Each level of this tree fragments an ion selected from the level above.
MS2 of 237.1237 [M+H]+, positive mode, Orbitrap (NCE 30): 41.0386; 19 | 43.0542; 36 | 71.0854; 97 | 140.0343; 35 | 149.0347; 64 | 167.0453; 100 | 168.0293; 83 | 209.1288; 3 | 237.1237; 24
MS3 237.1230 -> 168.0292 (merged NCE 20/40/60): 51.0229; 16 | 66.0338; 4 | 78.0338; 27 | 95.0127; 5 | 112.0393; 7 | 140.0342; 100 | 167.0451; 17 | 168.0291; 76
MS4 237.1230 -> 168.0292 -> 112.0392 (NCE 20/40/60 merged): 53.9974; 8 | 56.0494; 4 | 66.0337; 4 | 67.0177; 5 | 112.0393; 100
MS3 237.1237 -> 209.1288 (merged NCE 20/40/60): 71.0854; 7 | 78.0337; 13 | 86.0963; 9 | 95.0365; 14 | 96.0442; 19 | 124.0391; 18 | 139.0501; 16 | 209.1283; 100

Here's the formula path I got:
C12H17N2O3+ -(CO)-> C11H17N2O2+
FORMULA: C12H16N2O3
SMILES: CC(C)(C)CNC(=O)c1ccc(C(=O)O)cn1
